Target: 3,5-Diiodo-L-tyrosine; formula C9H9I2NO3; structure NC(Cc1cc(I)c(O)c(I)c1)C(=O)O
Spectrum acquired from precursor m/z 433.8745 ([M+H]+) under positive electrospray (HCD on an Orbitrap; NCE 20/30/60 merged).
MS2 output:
[106.0645,8%]
[107.0485,19%]
[133.0518,8%]
[134.0595,27%]
[219.9380,22%]
[232.9461,8%]
[233.9538,22%]
[243.9381,12%]
[259.9570,9%]
[260.9647,63%]
[271.9333,8%]
[289.9435,52%]
[374.8369,13%]
[387.8684,100%]
[416.8475,26%]
[433.8741,29%]
